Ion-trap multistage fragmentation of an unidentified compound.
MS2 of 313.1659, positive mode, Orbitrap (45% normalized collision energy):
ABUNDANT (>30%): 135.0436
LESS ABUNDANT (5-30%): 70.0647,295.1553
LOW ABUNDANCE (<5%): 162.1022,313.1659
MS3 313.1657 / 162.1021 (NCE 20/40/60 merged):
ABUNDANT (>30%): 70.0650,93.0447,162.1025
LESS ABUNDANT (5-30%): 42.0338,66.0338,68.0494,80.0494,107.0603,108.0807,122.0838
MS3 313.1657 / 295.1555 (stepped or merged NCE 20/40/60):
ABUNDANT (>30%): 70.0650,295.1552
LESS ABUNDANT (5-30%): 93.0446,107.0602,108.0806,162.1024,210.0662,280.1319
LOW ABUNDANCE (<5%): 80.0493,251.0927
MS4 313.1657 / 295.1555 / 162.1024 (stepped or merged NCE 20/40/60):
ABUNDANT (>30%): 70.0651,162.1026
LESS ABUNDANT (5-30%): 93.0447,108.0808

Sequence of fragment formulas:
C17H21N4O2+, minus C8H9NO2 gives C9H12N3+
C17H21N4O2+, minus H2O gives C17H19N4O+, minus C8H7NO gives C9H12N3+
adduct	[M+H]+
formula	C17H20N4O2
smiles	COc1ccccc1C(=O)NCc1nccc(N2CCCC2)n1
